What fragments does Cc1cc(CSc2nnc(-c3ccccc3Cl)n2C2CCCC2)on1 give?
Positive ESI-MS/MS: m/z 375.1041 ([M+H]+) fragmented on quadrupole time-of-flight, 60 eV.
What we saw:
138.0108: 999 | 96.0445: 343 = C5H6NO+ | 210.9967: 224 | 212.0040: 208 = C8H7ClN3S+ | 119.0606: 184 = C7H7N2+ | 139.0090: 139 | 137.0029: 135
Ion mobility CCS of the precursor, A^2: 180.7
